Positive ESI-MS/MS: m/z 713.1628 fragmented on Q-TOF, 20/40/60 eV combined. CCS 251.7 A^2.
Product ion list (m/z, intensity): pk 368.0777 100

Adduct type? [2M+Na]+
From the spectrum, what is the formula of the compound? C13H14F3N5OS
